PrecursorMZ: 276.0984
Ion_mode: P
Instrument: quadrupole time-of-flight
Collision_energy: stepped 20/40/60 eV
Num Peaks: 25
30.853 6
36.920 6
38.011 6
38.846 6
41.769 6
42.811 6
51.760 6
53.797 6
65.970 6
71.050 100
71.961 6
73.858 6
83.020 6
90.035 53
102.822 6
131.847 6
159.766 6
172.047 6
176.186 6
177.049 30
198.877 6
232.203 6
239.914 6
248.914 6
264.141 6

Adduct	[M+H]+
Formula	C13H13N3O4
Smiles	O=C(Nc1cccc(-c2noc(=O)[nH]2)c1)C1CCCO1
